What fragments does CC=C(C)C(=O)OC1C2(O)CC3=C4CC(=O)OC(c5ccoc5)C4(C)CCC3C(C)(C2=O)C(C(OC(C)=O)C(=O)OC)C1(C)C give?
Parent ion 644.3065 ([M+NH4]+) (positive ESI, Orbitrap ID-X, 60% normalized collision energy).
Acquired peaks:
55.0541 522 C4H7+
67.0540 311 C5H7+
79.0539 120 C6H7+
81.0332 96 C5H5O+
83.0489 366 C5H7O+
91.0540 134 C7H7+
95.0123 110 C5H3O2+
95.0489 999 C6H7O+
107.0853 275 C8H11+
121.0643 112 C8H9O+
135.0803 323 C9H11O+
145.0646 135 C10H9O+
159.0805 134 C11H11O+
163.0752 751 C10H11O2+
171.0804 118 C12H11O+
185.0961 167 C13H13O+
197.0964 125 C14H13O+
209.0968 98 C15H13O+
225.0910 135 C15H13O2+
227.1069 96 C15H15O2+
